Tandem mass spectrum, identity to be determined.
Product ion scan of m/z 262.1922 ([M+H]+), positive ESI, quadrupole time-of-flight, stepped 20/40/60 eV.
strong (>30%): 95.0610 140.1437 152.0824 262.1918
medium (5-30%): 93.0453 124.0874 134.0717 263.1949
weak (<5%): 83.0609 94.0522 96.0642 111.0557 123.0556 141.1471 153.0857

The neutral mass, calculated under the [M+H]+ assumption, is 262.1922 - 1.0073 = 261.1849 Da.
There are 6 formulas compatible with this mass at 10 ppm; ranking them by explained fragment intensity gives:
C15H23N3O +3.1 ppm, 91%
C8H20FN9 +9.0 ppm, 38%
C12H24FN3O2 -1.3 ppm, 17%
C12H27N3OS -9.8 ppm, 17%
The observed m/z 140.1437 matches C9H18N+, which is contained in C15H23N3O and absent from C8H20FN9.
Fragment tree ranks C15H23N3O first (+3.1 ppm, RDBE 6).
Fragment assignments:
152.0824 C7H10N3O+, loss of C8H14
140.1437 C9H18N+, loss of C6H6N2O
134.0717 C7H8N3+, loss of C8H16O
95.0610 C5H7N2+, loss of C10H17NO
93.0453 C5H5N2+, loss of C10H19NO
Suggested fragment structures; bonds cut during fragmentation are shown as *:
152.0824 *N(C)C(=O)c1ccnc(C)n1
140.1437 *N(C)C1CCCCCCC1
95.0610 *c1ccnc(C)n1
93.0453 *c1ccnc(C)n1
Verdict: Cc1nccc(C(=O)N(C)C2CCCCCCC2)n1 (formula C15H23N3O).
